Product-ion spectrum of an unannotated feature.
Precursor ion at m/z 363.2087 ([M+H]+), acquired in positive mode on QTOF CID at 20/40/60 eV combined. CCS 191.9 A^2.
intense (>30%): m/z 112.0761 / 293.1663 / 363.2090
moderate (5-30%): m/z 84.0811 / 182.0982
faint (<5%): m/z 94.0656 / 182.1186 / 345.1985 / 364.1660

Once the [M+H]+ adduct is accounted for, M = 363.2087 - 1.0073 = 362.2014 Da.
Formula: C20H27FN2O3, +2.4 ppm, RDBE 8 (one of 42 candidates at 10 ppm).
Fragment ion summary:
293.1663 C16H22FN2O2+, loss of C4H6O
182.0982 C10H13FNO+, loss of C10H15NO2
112.0761 C6H10NO+, loss of C14H18FNO2
84.0811 C5H10N+, loss of C15H18FNO3; tetrahydropyridinium (piperidine type)
Bond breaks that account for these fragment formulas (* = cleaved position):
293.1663 *N1CCC(C(=O)N2CCOC(c3cccc(F)c3)C2)CC1
182.0982 *N1CCOC(c2cccc(F)c2)C1
84.0811 *C1CCN(*)CC1
Taken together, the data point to CC(C)C(=O)N1CCC(C(=O)N2CCOC(c3cccc(F)c3)C2)CC1 (C20H27FN2O3).
